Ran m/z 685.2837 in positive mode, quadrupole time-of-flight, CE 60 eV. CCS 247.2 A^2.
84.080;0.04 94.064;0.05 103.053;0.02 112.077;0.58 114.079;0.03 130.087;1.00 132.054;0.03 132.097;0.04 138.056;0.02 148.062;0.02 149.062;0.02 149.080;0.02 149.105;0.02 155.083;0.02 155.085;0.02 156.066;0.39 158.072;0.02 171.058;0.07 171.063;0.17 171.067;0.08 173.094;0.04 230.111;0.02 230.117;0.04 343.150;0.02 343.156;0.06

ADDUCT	[2M+H]+
FORMULA	C16H20F2N2O4
SMILES	C1CN(C(=O)NC(C)c2cccc(OC(F)F)c2)CCC1C(=O)O
